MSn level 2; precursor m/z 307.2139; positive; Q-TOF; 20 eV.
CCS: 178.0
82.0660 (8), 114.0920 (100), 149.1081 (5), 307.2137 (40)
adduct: [M+H]+
candidate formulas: C16H26N4O2 (+3.4 ppm), C16H34OS2 (+5.0 ppm), C15H30O6 (+7.8 ppm); 12 CHNOPSFCl formulas within 10 ppm
formula: C16H26N4O2
fragments: 149.1081 C9H13N2+, 114.0920 C6H12NO+, 82.0660 C5H8N+
smiles: COC1CC(C(=O)NCc2ccn(C3CCCC3)n2)N(C)C1
